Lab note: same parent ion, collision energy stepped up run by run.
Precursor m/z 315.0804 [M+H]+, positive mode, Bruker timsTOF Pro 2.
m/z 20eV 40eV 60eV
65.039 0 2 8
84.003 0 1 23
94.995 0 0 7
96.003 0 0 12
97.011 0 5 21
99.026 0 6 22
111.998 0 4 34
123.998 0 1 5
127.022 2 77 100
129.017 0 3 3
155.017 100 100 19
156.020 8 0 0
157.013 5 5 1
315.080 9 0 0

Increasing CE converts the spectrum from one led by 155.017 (C7H7O2S+) to one led by 127.022 (C6H7OS+).
Q: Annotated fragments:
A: 155.017 C7H7O2S+; 127.022 C6H7OS+; 111.998 C5H4OS+; 99.026 C5H7S+; 97.011 C5H5S+; 96.003 C5H4S+; 84.003 C4H4S+
Q: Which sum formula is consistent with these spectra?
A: C16H14N2O3S
Q: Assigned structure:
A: COC(=O)c1ccc(Cn2cnc3c(C)cccc3c2=O)s1
